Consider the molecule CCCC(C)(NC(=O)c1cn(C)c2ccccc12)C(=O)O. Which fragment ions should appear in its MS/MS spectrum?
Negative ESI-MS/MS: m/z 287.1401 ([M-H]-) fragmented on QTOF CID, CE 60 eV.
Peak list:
  (115.044 | 25) C8H5N-
  (116.051 | 61) C8H6N-
  (128.051 | 66) C9H6N-
  (129.059 | 15) C9H7N-
  (130.068 | 100) C9H8N-
  (154.067 | 10)
  (211.043 | 10)
CCS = 177.6
